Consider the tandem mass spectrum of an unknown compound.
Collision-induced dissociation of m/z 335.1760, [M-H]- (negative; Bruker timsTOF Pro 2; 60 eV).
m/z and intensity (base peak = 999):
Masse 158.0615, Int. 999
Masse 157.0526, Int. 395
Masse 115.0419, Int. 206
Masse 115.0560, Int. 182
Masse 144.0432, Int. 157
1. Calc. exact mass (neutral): 336.1838
2. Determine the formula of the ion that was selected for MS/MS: C21H23N2O2-
3. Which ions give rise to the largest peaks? 158.0615 C10H8NO-, 157.0526 C10H7NO-, 144.0432 C9H6NO-, 115.0560 C9H7-, 115.0419 C8H5N-
4. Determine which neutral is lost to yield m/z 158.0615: C11H15NO
5. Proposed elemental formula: C21H24N2O2
6. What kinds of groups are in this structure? methoxy; tertiary amine; benzene ring; pyridine
7. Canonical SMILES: [nH]1c(CN(C)C(CC)c2cccc(OC)c2)cc2ccccc2c1=O
